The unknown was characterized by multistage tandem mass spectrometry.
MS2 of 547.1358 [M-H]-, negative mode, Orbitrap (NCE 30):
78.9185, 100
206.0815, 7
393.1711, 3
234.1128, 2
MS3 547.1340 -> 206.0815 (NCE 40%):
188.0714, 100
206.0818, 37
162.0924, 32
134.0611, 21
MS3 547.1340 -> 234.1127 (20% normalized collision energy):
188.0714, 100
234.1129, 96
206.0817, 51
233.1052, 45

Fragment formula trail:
C28H28BrN4O3- -(C15H12BrN3)-> C13H16NO3-
1. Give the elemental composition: C28H29BrN4O3
2. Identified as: Zaurategrast ethyl ester
3. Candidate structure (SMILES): CCOC(=O)C(Cc1ccc(Nc2nccc3ccncc23)cc1)NC1=C(Br)C(=O)C12CCCCC2
